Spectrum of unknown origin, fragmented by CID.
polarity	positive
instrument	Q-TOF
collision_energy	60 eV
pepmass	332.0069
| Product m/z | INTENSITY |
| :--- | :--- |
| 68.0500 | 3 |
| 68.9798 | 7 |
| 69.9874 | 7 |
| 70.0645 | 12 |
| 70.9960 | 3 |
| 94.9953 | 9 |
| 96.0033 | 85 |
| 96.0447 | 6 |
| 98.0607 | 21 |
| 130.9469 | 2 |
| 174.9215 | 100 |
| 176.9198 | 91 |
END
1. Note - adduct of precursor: [M+H]+
2. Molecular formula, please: C11H14BrN3O2S
3. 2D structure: C1C(C(N)=O)CCN1C(=O)NCc1cc(Br)cs1
4. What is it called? N1-[(4-bromothiophen-2-yl)methyl]pyrrolidine-1,3-dicarboxamide
